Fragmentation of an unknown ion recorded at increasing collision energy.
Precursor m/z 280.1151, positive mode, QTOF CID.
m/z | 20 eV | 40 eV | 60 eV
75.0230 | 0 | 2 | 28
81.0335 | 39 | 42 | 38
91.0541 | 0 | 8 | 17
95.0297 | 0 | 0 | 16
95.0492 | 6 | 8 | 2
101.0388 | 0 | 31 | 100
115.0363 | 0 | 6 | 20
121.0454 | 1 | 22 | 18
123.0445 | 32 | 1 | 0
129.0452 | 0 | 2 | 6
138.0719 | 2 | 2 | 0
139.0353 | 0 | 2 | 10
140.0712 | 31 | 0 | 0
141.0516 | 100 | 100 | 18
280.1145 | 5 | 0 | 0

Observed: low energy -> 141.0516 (C8H7F2+) base peak; high energy -> 101.0388 (C8H5+) base peak.
ADDUCT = [M+H]+
FORMULA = C15H15F2NO2
SMILES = CC(NC(=O)CCc1ccco1)c1ccc(F)c(F)c1
NAME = N-[1-(3,4-difluorophenyl)ethyl]-3-(furan-2-yl)propanamide
